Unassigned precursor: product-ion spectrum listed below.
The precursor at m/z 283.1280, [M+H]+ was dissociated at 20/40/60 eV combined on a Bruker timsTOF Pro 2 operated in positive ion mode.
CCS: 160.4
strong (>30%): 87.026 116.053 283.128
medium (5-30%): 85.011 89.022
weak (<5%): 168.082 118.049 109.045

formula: C14H19FN2OS
groups: amide; secondary amine; thioether; benzene ring; aryl fluoride
smiles: NC(=O)C(CNC1CCSC1)Cc1ccc(F)cc1
